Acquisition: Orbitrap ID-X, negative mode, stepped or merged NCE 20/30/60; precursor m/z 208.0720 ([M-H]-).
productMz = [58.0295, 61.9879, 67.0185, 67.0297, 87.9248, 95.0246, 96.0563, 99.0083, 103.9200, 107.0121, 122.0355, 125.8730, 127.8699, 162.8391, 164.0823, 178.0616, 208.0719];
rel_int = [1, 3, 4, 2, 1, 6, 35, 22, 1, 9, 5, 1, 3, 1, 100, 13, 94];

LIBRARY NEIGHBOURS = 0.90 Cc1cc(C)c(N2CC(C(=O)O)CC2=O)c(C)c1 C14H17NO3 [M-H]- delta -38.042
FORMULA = C9H11N3O3
GROUPS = carboxylic acid; lactam; pyrazole
SMILES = Cn1cc(N2CC(C(=O)O)CC2=O)cn1
